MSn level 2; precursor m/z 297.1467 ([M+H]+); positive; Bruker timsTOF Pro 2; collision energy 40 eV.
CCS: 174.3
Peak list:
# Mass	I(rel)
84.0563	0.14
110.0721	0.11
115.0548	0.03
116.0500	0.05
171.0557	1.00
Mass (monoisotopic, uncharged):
296.1386
Precursor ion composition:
C15H17N6O+
Main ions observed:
171.0557 C10H7N2O+, 110.0721 C5H8N3+, 84.0563 C3H6N3+
The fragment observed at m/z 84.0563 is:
C3H6N3+
Precursor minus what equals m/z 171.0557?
C5H10N4
Assigned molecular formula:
C15H16N6O
What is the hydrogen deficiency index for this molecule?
11
What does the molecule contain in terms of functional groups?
amide, benzene ring, pyrazole
Write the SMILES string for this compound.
CC(NC(=O)c1cc(-c2ccccc2)[nH]n1)c1nncn1C
